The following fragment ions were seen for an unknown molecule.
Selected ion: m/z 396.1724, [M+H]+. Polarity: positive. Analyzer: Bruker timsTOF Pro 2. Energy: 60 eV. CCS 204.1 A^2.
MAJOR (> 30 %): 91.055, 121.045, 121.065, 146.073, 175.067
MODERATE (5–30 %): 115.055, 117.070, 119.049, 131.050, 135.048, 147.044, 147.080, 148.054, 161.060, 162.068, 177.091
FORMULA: C22H22FN3O3
SMILES: COc1ccc(OC)c(C2CC2C(=O)NCc2nc(-c3ccc(F)cc3)c[nH]2)c1
